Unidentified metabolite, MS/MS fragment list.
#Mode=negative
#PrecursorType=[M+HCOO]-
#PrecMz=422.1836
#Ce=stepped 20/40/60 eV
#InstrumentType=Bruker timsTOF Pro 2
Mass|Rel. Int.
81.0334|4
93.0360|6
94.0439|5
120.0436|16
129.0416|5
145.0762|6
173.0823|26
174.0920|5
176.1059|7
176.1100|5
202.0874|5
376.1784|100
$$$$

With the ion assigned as [M+HCOO]-, the free molecule has mass 422.1836 - 44.9982 = 377.1854.
58 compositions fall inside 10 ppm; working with C21H23N5O2 (+0.6 ppm; RDBE 13).
Fragment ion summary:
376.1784 C21H22N5O2-, loss of formic acid from the adduct (CH2O2)
202.0874 C12H12NO2-, loss of C10H12N4O2
176.1100 C11H14NO-, loss of C11H10N4O3
174.0920 C11H12NO-, loss of C11H12N4O3
145.0762 C9H9N2-, loss of C13H15N3O4
120.0436 C7H6NO-, loss of C15H18N4O3
93.0360 C6H5O-, loss of C16H19N5O3
Fragment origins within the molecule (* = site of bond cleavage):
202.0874 *C(=O)NC1CC(C)(C)Oc2ccccc21
176.1100 *NC1CC(C)(C)Oc2ccccc21
174.0920 *NC1CC(C)(C)Oc2ccccc21
93.0360 *Oc1ccccc1*
The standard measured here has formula C21H23N5O2 and structure n1c(NC(=O)NC2CC(C)(C)Oc3ccccc32)ccn1Cc1ccncc1.
